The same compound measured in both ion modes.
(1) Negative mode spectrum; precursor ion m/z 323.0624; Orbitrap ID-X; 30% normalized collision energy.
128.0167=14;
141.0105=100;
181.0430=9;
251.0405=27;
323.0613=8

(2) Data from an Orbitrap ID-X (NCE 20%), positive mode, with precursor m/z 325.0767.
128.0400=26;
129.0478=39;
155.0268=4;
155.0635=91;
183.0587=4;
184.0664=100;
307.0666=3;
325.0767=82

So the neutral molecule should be 324.0697 from 323.0624 as [M-H]-, 324.0694 from 325.0767 as [M+H]+.
So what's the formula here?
C15H17ClN2O2S
Fragment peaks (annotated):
from the [M+H]+ precursor, 184.0664 C8H12N2OS+; 155.0635 C7H11N2S+; 155.0268 C6H7N2OS+; 129.0478 C5H9N2S+; 128.0400 C5H8N2S+
Resolved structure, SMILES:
Cc1cc(Cl)ccc1OC(C)C(=O)Nc1nc(C)c(C)s1
